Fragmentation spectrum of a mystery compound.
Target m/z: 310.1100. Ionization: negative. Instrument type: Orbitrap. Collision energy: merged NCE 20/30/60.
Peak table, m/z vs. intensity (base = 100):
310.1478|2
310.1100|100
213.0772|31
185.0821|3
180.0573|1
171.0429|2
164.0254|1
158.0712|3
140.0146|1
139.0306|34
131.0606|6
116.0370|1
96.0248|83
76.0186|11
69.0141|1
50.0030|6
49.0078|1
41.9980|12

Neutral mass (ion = [M-H]-): 310.1100 + 1.0073 = 311.1173 Da.
We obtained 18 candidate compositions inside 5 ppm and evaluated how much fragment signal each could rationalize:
C8H18FN7O3S -1.0 ppm, 96%
C9H22N5O3PS -2.6 ppm, 95%
C16H14FN5O -3.1 ppm, 100%
Fragments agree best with C16H14FN5O, which has 12 rings plus double bonds and a -3.1 ppm error.
The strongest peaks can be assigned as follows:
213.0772 C11H9N4O-, loss of C5H4FN
185.0821 C10H9N4-, loss of C6H4FNO
96.0248 C5H3FN-, loss of C11H10N4O
76.0186 C5H2N-, loss of C11H11FN4O
50.0030 C3N-, loss of C13H13FN4O
41.9980 CNO-, loss of C15H13FN4; cyanate
Cleaved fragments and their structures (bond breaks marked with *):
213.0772 *C(=O)NCc1cccnc1-c1cnn(C)c1
185.0821 *NCc1cccnc1-c1cnn(C)c1
96.0248 *c1cncc(F)c1
The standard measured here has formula C16H14FN5O and structure Cn1cc(-c2ncccc2CNC(=O)c2cncc(F)c2)cn1.
